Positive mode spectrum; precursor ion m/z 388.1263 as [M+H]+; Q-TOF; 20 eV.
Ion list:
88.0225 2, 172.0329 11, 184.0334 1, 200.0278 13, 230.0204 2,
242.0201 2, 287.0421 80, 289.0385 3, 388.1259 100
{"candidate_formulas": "C17H23ClFN3O2S (+1.7 ppm), C14H21N5O6S (-5.8 ppm), C11H22ClN5O8 (+8.6 ppm), C13H19ClFN9S (+8.7 ppm); 128 CHNOPSFCl formulas within 10 ppm", "formula": "C17H23ClFN3O2S", "smiles": "c1(F)cccc(Cl)c1C(CNC(=O)C1CSCN1)N1CCOC(C)C1"}
